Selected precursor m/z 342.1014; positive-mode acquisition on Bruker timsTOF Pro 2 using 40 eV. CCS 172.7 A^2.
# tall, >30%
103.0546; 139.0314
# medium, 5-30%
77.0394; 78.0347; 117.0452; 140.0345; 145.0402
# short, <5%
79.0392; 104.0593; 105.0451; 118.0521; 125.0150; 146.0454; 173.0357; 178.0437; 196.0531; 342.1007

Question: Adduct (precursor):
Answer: [M+H]+
Question: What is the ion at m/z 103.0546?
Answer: C8H7+
Question: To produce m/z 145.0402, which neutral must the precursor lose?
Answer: C10H12ClNO
Question: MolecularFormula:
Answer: C18H16ClN3O2
Question: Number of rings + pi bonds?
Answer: 12
Question: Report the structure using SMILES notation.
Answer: CN(CCc1ccc(Cl)cc1)C(=O)c1cc(-c2ccccn2)no1
